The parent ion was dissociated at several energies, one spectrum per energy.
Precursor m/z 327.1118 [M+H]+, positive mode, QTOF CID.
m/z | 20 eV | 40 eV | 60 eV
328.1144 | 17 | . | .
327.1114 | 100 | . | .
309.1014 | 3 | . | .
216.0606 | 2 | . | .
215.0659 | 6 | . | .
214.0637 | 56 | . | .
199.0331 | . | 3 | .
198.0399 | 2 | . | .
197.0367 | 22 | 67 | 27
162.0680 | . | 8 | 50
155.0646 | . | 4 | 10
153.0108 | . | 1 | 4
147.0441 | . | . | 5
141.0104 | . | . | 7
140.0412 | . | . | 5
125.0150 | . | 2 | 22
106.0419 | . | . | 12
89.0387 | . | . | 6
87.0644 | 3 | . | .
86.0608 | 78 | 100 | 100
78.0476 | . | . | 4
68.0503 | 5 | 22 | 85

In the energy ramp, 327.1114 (C15H20ClN2O4+) starts as the base peak and 86.0608 (C4H8NO+) ends as it.
FORMULA	C15H19ClN2O4
SMILES	O=C(NCCc1cc(Cl)c2c(c1)OCCO2)C1CC(O)CN1
